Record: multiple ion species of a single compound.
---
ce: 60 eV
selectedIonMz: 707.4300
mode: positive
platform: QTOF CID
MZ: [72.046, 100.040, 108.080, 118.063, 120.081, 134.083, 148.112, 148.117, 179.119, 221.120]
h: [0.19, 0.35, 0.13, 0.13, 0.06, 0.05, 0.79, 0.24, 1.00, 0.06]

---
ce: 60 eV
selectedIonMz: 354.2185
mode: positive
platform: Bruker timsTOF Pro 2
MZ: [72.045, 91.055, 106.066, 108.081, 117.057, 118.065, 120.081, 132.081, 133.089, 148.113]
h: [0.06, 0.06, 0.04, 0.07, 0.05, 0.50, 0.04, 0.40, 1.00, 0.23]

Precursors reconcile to 353.2114 from 707.4300 as [2M+H]+, 353.2112 from 354.2185 as [M+H]+.
Composition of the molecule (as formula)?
C21H27N3O2
Fragment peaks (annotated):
from the [M+H]+ precursor, 148.113 C10H14N+, 133.089 C9H11N+, 132.081 C9H10N+, 118.065 C8H8N+, 108.081 C7H10N+
Annotation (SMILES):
Cc1ccc(NC(=O)CN(C)C(=O)CNc2ccccc2C(C)C)cc1
Library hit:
N-methyl-N-{[(4-methylphenyl)carbamoyl]methyl}-2-{[2-(propan-2-yl)phenyl]amino}acetamide
